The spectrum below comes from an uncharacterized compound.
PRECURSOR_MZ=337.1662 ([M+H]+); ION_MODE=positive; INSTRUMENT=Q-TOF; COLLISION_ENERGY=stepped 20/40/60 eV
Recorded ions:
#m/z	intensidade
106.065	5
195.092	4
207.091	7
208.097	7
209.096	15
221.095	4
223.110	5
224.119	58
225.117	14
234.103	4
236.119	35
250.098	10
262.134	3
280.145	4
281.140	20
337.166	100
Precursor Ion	C19H21N4O2+
Formula	C19H20N4O2
Smiles	CCC(=O)NCC(=O)Nc1ccc(-c2nc3ccccc3n2C)cc1
